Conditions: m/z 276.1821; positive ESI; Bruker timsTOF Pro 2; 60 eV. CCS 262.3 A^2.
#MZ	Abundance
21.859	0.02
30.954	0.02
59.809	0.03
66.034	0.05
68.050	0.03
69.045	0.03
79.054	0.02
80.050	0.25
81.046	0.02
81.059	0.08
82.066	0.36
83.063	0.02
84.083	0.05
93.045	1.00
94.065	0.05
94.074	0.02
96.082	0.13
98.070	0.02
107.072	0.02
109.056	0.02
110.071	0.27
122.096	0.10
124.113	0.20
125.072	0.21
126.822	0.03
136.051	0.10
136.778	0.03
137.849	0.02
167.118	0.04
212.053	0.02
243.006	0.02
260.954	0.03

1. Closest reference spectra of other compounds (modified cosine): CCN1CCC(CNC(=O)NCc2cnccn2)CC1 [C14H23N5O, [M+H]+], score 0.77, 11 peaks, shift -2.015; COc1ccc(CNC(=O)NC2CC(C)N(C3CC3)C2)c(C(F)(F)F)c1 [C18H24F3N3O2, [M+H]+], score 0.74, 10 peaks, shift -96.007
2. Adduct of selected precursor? [M+H]+
3. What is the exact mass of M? 275.1746
4. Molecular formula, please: C14H21N5O
5. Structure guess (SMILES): C1CC(NC(=O)Nc2ccnc(C)n2)CCN1CC=C
6. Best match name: 3-(2-methylpyrimidin-4-yl)-1-[1-(prop-2-en-1-yl)piperidin-4-yl]urea
